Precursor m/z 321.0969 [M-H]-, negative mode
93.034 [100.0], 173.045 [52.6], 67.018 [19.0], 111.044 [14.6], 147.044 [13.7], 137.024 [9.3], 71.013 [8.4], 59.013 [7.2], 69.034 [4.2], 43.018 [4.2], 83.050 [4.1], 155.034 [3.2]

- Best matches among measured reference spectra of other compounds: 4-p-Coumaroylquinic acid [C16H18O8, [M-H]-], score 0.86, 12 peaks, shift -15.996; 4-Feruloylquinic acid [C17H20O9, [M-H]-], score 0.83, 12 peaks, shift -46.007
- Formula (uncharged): C16H18O7
- Substructure-indicative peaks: 59.013 = acetate or sugar cross-ring ion
- What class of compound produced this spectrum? Organic oxygen compounds > Organooxygen compounds
- Predicted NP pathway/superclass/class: Shikimates and Phenylpropanoids / Phenylpropanoids (C6-C3) / Cinnamic acids and derivatives
- Which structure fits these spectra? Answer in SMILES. O=C(C=Cc1ccccc1)OC1C(O)CC(O)(C(=O)O)CC1O
- Assigned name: 4-O-Cinnamoylquinic acid
- Exam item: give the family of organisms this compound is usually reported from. Santalaceae
- MS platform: Orbitrap ID-X
- Which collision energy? NCE 60%
